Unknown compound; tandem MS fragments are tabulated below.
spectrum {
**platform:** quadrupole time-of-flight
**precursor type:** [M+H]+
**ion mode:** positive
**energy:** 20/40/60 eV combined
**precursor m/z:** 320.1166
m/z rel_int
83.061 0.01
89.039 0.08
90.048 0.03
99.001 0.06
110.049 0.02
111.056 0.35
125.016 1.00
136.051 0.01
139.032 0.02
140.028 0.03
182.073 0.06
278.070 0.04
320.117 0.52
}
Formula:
C16H18ClN3O2
Structural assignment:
COc1nccc(C(=O)N(Cc2cccc(Cl)c2)C(C)C)n1
Substance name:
N-[(3-chlorophenyl)methyl]-2-methoxy-N-(propan-2-yl)pyrimidine-4-carboxamide
